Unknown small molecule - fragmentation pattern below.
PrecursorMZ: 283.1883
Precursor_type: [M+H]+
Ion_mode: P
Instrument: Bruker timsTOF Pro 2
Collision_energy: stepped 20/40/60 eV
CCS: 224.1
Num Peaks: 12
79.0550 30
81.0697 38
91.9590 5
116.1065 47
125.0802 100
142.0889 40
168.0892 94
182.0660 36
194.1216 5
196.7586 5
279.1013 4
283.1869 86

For [M+H]+ the neutral molecule weighs 283.1883 - 1.0073 = 282.1810.
Formula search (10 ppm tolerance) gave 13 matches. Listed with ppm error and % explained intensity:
C12H22N6O2 +2.1 ppm, 86%
C17H27FS -2.6 ppm, 42%
C10H27N4O3P -3.7 ppm, 45%
C7H23ClN10 +5.2 ppm, 44%
No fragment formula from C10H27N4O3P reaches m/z 182.0660, yet C12H22N6O2 explains it as C6H8N5O2+.
Preferred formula C12H22N6O2 -- +2.1 ppm, RDBE 5, strongest fragment support.
Major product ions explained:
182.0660 C6H8N5O2+, loss of C6H15N
168.0892 C6H10N5O+, loss of C6H13NO
116.1065 C6H14NO+, loss of C6H9N5O
81.0697 C6H9+, loss of C6H14N6O2
79.0550 C6H7+, loss of C6H16N6O2
Everything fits CC1CCC(O)CN1C(=O)NCc1nnc(N(C)C)[nH]1, a C12H22N6O2 molecule.
